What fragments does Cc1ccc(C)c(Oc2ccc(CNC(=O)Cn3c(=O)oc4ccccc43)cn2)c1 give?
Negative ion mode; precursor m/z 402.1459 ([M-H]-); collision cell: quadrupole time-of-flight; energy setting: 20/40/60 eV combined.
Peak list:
93.0351(61)
104.0509(30)
118.0298(157)
120.0453(796)
121.0654(34)
134.0242(81)
146.0486(32)
148.0403(622)
212.1080(22)
402.1465(999)
